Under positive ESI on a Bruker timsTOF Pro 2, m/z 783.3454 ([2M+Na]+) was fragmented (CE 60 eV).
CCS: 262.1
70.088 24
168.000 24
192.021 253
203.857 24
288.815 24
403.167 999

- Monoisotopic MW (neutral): 380.1772
- Determine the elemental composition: C17H22F2N6O2
- Annotated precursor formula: C34H44F4N12NaO4+
- Unsaturation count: 9
